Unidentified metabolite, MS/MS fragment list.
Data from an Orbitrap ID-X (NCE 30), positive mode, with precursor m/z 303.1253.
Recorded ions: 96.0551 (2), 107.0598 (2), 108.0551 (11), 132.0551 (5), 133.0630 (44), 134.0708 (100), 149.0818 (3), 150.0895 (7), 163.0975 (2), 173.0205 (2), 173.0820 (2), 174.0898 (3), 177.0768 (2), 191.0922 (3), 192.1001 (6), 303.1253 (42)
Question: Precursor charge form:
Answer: [M+H]+
Question: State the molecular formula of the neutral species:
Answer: C15H15FN4O2
Question: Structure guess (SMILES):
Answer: O=C(COc1ccc(F)cc1)NC1CN(c2cnccn2)C1
